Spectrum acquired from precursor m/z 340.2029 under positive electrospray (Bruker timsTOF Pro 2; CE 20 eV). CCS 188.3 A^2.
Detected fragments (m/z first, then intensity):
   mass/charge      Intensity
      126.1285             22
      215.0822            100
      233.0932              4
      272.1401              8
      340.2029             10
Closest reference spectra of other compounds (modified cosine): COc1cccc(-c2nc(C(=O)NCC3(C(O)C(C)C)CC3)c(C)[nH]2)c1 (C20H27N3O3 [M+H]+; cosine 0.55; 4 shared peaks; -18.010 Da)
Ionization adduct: [M+H]+
Proposed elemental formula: C20H25N3O2
Assigned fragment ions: 272.1401 C15H18N3O2+; 215.0822 C12H11N2O2+; 126.1285 C8H16N+
Substructures: amide; methoxy; benzene ring; imidazole
Structure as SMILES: COc1cccc(-c2nc(C(=O)N(C3CCCC3)C3CC3)c(C)[nH]2)c1
What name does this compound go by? N-cyclopentyl-N-cyclopropyl-2-(3-methoxyphenyl)-5-methyl-1H-imidazole-4-carboxamide
